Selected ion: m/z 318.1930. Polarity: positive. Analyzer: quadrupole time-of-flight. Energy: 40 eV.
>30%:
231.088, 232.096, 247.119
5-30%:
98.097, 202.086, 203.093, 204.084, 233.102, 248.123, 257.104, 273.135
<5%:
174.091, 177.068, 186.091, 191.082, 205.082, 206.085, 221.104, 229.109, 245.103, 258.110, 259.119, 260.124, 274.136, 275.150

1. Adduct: [M+H]+
2. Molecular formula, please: C16H23N5O2
3. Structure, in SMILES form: CCN1CCN(c2nc(N)c3cc(OC)c(OC)cc3n2)CC1
4. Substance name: 2-(4-ethylpiperazin-1-yl)-6,7-dimethoxyquinazolin-4-amine
